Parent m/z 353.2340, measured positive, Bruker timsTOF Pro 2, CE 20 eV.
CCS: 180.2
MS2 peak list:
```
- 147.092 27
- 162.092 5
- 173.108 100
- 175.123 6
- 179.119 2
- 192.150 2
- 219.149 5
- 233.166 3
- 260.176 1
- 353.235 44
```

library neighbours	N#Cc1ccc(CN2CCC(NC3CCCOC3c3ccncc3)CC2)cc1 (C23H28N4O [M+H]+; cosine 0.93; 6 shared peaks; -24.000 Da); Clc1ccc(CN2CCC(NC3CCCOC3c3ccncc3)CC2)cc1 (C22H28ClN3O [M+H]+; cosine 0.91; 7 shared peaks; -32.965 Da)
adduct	[M+H]+
candidate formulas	C21H28N4O (+1.2 ppm), C19H33N2O2P (-3.5 ppm), C14H25FN10 (+5.5 ppm), C13H29FN6O4 (+9.3 ppm); 27 CHNOPSFCl formulas within 10 ppm
formula	C21H28N4O
precursor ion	C21H29N4O+
smiles	c1cnccc1C1OCCCC1NC1CCN(Cc2cccnc2)CC1
